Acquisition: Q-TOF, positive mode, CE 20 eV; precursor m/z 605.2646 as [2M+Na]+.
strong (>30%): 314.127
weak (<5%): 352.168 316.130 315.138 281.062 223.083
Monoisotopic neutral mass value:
291.1372
Suggest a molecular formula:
C18H17N3O
Q: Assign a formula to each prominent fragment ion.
314.127 C18H17N3NaO+
Detected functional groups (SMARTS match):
amide; benzene ring; pyridine
Proposed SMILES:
O=C(CCCc1ccccn1)Nc1cnc2ccccc2c1
